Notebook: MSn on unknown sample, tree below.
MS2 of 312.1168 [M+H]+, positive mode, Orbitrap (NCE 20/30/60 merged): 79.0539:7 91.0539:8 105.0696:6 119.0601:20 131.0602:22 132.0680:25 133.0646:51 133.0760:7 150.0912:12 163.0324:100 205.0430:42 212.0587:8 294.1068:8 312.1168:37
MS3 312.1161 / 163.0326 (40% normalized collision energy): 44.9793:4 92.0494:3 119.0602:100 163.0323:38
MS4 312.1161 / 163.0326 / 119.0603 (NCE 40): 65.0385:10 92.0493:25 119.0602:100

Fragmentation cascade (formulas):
C17H18N3OS+, minus C9H11NO gives C8H7N2S+, minus CS gives C7H7N2+
FORMULA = C17H17N3OS
SMILES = Cc1ccc(NC(=O)CSCc2nc3ccccc3[nH]2)cc1
